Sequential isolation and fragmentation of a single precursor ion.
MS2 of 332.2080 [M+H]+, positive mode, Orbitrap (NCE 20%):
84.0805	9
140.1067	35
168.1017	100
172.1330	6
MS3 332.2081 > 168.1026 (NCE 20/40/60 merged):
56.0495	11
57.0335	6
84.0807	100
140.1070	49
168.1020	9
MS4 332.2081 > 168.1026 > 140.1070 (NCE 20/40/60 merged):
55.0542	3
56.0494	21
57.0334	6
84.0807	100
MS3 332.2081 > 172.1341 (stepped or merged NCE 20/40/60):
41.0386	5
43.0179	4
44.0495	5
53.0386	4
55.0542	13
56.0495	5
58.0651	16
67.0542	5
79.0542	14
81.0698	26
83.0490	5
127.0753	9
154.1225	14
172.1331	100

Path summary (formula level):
C17H26N5O2+ -(C8H12N4)-> C9H14NO2+ -(CO)-> C8H14NO+
FORMULA	C17H25N5O2
SMILES	CCC(=O)N1CCCCC1C(=O)N1CCN(c2ncccn2)CC1
